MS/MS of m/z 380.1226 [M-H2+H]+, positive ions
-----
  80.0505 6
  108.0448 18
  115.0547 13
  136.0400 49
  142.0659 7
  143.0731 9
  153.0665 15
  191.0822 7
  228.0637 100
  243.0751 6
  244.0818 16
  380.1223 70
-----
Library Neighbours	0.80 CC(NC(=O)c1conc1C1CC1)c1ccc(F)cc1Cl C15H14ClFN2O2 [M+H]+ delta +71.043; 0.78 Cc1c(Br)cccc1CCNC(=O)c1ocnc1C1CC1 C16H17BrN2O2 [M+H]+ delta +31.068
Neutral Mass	381.1300
Formula	C18H18F3N3O3
Rdbe	10
Groups	amide; aniline nitrogen; benzene ring; pyrrolidine; trifluoromethyl
Smiles	FC(F)(F)Oc1cccc(N2CCC(NC(=O)c3ncoc3C3CC3)C2)c1
Name	5-cyclopropyl-N-{1-[3-(trifluoromethoxy)phenyl]pyrrolidin-3-yl}-1,3-oxazole-4-carboxamide
Instrument	Bruker timsTOF Pro 2
Collision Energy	stepped 20/40/60 eV
Ccs	185.7
